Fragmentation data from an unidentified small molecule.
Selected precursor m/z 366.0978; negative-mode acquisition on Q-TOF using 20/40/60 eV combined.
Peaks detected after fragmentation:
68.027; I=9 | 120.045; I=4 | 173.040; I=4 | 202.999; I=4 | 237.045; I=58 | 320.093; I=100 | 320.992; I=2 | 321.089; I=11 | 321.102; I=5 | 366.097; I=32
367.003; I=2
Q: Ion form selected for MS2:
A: [M+HCOO]-
Q: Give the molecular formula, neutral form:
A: C14H16ClN5O2
Q: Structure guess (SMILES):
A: O=C(c1ccc(Cl)cn1)N1CCCC(O)(Cn2ccnn2)C1
